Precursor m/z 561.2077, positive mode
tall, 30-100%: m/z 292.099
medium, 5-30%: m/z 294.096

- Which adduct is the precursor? [2M+Na]+
- Molecule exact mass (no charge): 269.1086
- So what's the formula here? C13H19NO3S
- Instrument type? Bruker timsTOF Pro 2
- Energy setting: 20/40/60 eV combined
- CCS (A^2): 240.5
